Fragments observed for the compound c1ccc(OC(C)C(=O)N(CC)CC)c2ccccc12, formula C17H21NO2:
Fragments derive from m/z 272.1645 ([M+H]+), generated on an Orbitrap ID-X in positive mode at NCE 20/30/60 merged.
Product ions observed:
44.0494 242 C2H6N+; 58.0649 756 C3H8N+; 72.0806 341 C4H10N+; 74.0962 417 C4H12N+; 100.0755 131 C5H10NO+; 114.0912 177 C6H12NO+; 128.0618 153 C10H8+; 128.1069 180 C7H14NO+; 129.1147 999 C7H15NO+; 171.0805 772 C12H11O+; 199.0753 545 C13H11O2+; 272.1645 212 C17H22NO2+
